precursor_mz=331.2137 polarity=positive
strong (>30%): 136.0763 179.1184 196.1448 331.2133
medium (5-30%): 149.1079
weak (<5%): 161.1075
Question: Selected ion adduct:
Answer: [M+H]+
Question: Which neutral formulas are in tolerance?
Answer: C15H27FN4O3 (-0.9 ppm), C18H26N4O2 (+2.6 ppm), C17H31ClN2O2 (-3.0 ppm), C11H23FN10O (+7.2 ppm), C16H25F3N4 (+10.0 ppm); 20 CHNOPSFCl formulas within 10 ppm
Question: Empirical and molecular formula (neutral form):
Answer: C18H26N4O2
Question: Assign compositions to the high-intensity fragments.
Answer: 196.1448 C10H18N3O+, 179.1184 C10H15N2O+, 136.0763 C8H10NO+
Question: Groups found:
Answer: amide, imidazole
Question: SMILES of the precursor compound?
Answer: CC(C)c1[nH]ccc1C(=O)NC(c1nccn1C)C1CCOCC1
Question: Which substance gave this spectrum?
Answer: N-[(1-methyl-1H-imidazol-2-yl)(oxan-4-yl)methyl]-2-(propan-2-yl)-1H-pyrrole-3-carboxamide
Question: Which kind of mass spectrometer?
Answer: Bruker timsTOF Pro 2
Question: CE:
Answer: 20 eV
Question: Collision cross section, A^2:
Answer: 185.6
